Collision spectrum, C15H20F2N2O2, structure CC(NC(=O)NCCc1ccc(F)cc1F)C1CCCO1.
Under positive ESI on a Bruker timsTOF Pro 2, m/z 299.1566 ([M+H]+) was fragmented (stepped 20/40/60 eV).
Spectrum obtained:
pic 79.055 / 3; pic 81.070 / 6 [C6H9+]; pic 98.097 / 5 [C6H12N+]; pic 99.081 / 63 [C6H11O+]; pic 101.039 / 6 [C8H5+]; pic 116.108 / 100 [C6H14NO+]; pic 121.045 / 5 [C8H6F+]; pic 141.052 / 17 [C8H7F2+]; pic 158.078 / 7 [C8H10F2N+]; pic 201.084 / 2 [C9H11F2N2O+]; pic 299.157 / 8 [C15H21F2N2O2+]
CCS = 163.7
